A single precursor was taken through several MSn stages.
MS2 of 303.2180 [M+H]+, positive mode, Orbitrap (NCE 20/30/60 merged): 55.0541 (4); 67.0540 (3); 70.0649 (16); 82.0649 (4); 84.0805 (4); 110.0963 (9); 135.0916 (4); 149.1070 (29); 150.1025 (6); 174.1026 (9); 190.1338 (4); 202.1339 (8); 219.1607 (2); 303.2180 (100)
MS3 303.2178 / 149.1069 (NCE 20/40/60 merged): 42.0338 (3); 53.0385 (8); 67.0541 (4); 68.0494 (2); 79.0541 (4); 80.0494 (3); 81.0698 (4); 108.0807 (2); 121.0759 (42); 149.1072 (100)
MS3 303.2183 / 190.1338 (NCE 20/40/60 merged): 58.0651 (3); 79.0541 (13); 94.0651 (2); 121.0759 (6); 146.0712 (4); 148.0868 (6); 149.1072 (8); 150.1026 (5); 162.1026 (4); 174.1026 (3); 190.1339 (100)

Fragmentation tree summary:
C17H27N4O+, minus C8H14N2O gives C9H13N2+
C17H27N4O+, minus C6H11NO gives C11H16N3+
formula: C17H26N4O
smiles: c1nc2c(c(NC3CCN(C4CCOCC4)C3)n1)CCCC2
name: N-[1-(oxan-4-yl)pyrrolidin-3-yl]-5,6,7,8-tetrahydroquinazolin-4-amine
